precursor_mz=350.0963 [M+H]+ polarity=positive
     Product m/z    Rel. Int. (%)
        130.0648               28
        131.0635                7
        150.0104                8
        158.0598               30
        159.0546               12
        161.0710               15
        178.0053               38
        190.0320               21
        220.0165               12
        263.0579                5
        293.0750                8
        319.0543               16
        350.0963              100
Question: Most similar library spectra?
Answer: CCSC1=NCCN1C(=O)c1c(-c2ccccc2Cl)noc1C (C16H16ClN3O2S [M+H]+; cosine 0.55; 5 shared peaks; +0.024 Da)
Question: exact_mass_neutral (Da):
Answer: 349.0885
Question: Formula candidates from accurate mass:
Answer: C19H15N3O2S (+1.5 ppm), C16H16FN3O3S (-1.8 ppm), C10H16ClN7O5 (-3.2 ppm); 49 CHNOPSFCl formulas within 5 ppm
Question: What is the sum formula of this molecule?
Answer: C19H15N3O2S
Question: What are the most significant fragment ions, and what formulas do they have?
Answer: 190.0320 C10H8NOS+; 158.0598 C10H8NO+; 130.0648 C9H8N+
Question: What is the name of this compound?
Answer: 3-methyl-2-{[(2-oxo-1,2-dihydro-4-quinolinyl)methyl]sulfanyl}-4(3H)-quinazolinone
Question: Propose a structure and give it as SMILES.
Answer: c1ccc2[nH]c(=O)cc(CSc3nc4ccccc4c(=O)n3C)c2c1
Question: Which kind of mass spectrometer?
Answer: Orbitrap ID-X
Question: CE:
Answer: merged NCE 20/30/60
